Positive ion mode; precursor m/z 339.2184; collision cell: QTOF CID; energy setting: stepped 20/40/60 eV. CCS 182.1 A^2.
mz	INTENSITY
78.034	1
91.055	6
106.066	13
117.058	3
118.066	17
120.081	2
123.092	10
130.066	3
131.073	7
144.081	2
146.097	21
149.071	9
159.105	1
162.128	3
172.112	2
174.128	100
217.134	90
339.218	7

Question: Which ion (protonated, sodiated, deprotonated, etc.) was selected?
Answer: [M+H]+
Question: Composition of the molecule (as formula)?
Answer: C20H26N4O
Question: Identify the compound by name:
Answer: 1-{[2-(piperidin-1-yl)phenyl]methyl}-3-[2-(pyridin-2-yl)ethyl]urea
Question: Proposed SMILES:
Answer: O=C(NCCc1ccccn1)NCc1ccccc1N1CCCCC1
